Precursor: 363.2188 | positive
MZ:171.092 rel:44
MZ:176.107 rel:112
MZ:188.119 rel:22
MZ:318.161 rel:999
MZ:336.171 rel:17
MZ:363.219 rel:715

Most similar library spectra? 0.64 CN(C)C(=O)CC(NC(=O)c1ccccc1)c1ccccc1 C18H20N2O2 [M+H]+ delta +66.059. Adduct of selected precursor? [M+H]+. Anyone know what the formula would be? C22H26N4O. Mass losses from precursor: C2H7N (dimethylamine or ethylamine) to 318.161. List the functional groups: amide, secondary amine, benzene ring, pyrazole. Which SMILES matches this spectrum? CC(NCc1cccc(-c2cnn(C)c2)c1)c1ccc(C(=O)N(C)C)cc1. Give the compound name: N,N-dimethyl-4-[1-({[3-(1-methyl-1H-pyrazol-4-yl)phenyl]methyl}amino)ethyl]benzamide. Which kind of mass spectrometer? Bruker timsTOF Pro 2. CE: 20 eV. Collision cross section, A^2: 185.8.
